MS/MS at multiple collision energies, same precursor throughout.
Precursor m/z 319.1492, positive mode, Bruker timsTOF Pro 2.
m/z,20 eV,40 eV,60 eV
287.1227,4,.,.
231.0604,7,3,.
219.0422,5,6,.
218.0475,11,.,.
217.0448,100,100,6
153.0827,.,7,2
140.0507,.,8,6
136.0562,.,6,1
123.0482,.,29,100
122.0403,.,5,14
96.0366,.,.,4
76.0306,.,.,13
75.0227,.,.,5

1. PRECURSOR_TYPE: [M+H]+
2. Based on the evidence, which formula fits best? C14H23FN2O3S
3. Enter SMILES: c1cc(S(=O)(=O)NC)cc(F)c1NCC(OC)C(C)(C)C
